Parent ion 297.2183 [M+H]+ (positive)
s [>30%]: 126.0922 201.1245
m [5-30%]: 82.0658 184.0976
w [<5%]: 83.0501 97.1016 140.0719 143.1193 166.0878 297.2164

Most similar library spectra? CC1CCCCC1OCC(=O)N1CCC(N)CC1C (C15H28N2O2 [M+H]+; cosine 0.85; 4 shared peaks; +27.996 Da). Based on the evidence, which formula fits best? C16H28N2O3. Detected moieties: amide, piperidine. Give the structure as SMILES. CC1CCCCC1OCC(=O)N1CCC(CC(N)=O)CC1. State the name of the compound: 2-(1-{2-[(2-methylcyclohexyl)oxy]acetyl}piperidin-4-yl)acetamide. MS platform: Bruker timsTOF Pro 2. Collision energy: 20/40/60 eV combined. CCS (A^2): 175.2.
